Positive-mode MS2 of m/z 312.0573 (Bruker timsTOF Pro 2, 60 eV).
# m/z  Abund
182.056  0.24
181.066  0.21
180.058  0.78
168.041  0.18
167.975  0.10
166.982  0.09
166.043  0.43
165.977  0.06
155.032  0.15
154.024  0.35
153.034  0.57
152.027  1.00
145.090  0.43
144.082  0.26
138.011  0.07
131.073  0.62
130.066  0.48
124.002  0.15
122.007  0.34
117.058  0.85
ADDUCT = [M+H]+
FORMULA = C13H14ClN3O2S
SMILES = C1CCCN(S(=O)(=O)c2c[nH]cn2)c2ccc(Cl)cc21
